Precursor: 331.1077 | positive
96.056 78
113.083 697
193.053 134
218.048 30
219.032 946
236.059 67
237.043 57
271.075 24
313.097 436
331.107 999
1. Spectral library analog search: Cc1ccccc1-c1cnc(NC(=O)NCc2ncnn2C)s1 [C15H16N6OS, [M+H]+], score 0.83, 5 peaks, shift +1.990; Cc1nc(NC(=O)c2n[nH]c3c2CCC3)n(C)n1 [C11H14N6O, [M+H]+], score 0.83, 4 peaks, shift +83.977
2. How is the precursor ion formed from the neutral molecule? [M+H]+
3. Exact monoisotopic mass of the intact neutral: 330.0996
4. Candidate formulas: C15H15ClN6O (+2.5 ppm), C14H20Cl2N4O (-3.0 ppm), C14H15N6O2P (+3.1 ppm), C10H12F6N6 (-7.1 ppm); 77 CHNOPSFCl formulas within 10 ppm
5. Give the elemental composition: C15H15ClN6O
6. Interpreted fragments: 313.097 C15H14ClN6+, 219.032 C11H8ClN2O+, 193.053 C10H10ClN2+, 113.083 C4H9N4+, 96.056 C4H6N3+
7. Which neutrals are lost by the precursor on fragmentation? H2O (water) to 313.097
8. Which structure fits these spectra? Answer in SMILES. Cc1[nH]c(-c2cccc(Cl)c2)nc1C(=O)NCCc1nnc[nH]1
9. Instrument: Bruker timsTOF Pro 2
10. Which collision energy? 20 eV
11. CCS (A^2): 186.4
